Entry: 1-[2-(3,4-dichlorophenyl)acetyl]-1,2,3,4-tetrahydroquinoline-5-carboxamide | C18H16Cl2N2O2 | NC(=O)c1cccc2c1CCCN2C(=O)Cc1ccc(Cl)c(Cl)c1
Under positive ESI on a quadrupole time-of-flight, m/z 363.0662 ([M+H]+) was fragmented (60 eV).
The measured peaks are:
big peaks (30-100%) | 106.066 [C7H8N+] / 158.977 [C7H5Cl2+]
mid-size peaks (5-30%) | 123.001 [C7H4Cl+] / 132.081 [C9H10N+] / 134.096 [C9H12N+]
small peaks (0-5%) | 77.039 [C6H5+] / 79.056 / 89.040 [C7H5+] / 124.009 [C7H5Cl+] / 130.066 [C9H8N+] / 131.061 [C8H7N2+] / 160.076 [C10H10NO+]
